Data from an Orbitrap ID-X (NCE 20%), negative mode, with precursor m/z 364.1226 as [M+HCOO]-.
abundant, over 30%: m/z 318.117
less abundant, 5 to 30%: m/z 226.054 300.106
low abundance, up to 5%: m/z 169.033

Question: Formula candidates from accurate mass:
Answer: C15H15F2N5O (-0.2 ppm), C17H21NO3S (+0.6 ppm), C7H17ClF3N9 (-1.1 ppm), C14H22FNO4S (-3.0 ppm), C12H22ClN5OS (+3.3 ppm); 20 CHNOPSFCl formulas within 5 ppm
Question: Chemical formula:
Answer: C17H21NO3S
Question: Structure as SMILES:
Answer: Cc1cccc(CS(=O)(=O)NCC(O)Cc2ccccc2)c1
